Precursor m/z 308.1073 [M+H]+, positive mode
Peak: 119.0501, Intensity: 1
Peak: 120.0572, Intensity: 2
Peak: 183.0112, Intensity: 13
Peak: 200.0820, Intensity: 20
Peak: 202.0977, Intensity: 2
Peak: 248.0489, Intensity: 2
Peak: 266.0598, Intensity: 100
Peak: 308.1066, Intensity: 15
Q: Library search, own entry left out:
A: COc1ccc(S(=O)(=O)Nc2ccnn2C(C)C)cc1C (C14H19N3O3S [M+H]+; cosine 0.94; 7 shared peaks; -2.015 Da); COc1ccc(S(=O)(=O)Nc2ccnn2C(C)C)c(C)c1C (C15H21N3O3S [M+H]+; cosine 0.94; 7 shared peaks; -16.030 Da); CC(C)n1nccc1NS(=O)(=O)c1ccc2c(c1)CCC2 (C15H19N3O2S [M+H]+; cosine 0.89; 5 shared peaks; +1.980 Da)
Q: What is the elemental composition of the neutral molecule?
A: C14H17N3O3S
Q: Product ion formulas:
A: 266.0598 C11H12N3O3S+; 183.0112 C8H7O3S+
Q: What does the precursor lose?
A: C3H6 (propene) to 266.0598
Q: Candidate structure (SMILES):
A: CC(C)n1nccc1NS(=O)(=O)c1ccc2c(c1)CCO2
Q: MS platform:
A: Bruker timsTOF Pro 2
Q: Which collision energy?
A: 20 eV
Q: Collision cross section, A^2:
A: 171.7
